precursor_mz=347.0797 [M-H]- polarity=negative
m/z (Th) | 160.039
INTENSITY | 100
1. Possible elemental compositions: C14H21Cl2F3O2 (-0.3 ppm), C13H15F3N4O2S (+0.6 ppm), C11H12N10O2S (+1.3 ppm), C8H13ClF4N8O (+9.4 ppm), C12H17FN4O5S (-9.7 ppm); 107 CHNOPSFCl formulas within 10 ppm
2. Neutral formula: C13H15F3N4O2S
3. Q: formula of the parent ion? C13H14F3N4O2S-
4. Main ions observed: 160.039 C7H5F3N-
5. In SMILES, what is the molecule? CCn1cc(S(=O)(=O)NCCc2ccc(C(F)(F)F)cn2)cn1
6. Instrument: Bruker timsTOF Pro 2
7. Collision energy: 40 eV
8. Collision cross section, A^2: 178.9
